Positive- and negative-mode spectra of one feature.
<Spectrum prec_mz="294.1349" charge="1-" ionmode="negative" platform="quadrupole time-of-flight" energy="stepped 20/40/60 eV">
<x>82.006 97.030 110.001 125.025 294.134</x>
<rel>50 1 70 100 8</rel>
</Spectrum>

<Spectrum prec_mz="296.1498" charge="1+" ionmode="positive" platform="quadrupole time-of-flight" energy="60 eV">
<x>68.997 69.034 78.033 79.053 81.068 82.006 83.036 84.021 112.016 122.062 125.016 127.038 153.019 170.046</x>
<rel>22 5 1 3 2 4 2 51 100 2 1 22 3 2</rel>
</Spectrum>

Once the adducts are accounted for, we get 295.1422 from 294.1349 as [M-H]-, 295.1425 from 296.1498 as [M+H]+.
{"formula": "C15H21NO5", "fragments": "from the [M-H]- precursor, 125.025 C6H5O3-, 110.001 C5H2O3-, 82.006 C4H2O2-", "smiles": "COc1coc(C(=O)NCC2CC(C)OC(C)C2)cc1=O", "name": "N-[(2,6-dimethyloxan-4-yl)methyl]-5-methoxy-4-oxo-4H-pyran-2-carboxamide"}
